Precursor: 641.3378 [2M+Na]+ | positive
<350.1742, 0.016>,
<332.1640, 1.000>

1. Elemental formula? C17H24FNO3
2. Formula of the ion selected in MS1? C34H48F2N2NaO6+
3. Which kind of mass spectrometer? Bruker timsTOF Pro 2
4. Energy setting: 40 eV
5. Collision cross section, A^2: 255.3
